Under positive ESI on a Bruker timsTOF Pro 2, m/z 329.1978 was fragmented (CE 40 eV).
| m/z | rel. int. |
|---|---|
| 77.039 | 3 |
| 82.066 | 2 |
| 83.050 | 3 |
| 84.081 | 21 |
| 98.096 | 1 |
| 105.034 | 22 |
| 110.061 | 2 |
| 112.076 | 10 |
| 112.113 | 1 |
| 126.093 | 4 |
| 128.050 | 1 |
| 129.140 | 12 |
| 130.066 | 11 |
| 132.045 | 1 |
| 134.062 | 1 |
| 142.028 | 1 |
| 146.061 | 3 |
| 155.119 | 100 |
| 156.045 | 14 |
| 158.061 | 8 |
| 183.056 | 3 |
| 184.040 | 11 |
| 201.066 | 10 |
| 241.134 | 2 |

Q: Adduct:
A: [M+H]+
Q: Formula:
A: C18H24N4O2
Q: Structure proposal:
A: c1ccccc1-c1onc(C)c1NC(=O)N1CCC(CN(C)C)C1
Q: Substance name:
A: 3-[(dimethylamino)methyl]-N-(3-methyl-5-phenyl-1,2-oxazol-4-yl)pyrrolidine-1-carboxamide
